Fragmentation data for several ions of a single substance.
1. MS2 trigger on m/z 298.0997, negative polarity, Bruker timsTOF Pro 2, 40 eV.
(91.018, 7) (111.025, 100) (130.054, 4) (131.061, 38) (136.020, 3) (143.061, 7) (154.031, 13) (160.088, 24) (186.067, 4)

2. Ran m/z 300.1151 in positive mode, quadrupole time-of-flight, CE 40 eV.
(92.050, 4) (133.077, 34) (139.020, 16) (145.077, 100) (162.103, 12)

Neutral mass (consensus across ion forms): 299.1070 from 298.0997 as [M-H]-, 299.1078 from 300.1151 as [M+H]+
formula	C16H14FN3O2
fragments	from the [M-H]- precursor, 160.088 C9H10N3-; 154.031 C7H5FNO2-; 143.061 C9H7N2-; 131.061 C8H7N2-; 111.025 C6H4FO-
smiles	O=C(NCCc1nc2ccccc2[nH]1)c1c(O)cccc1F
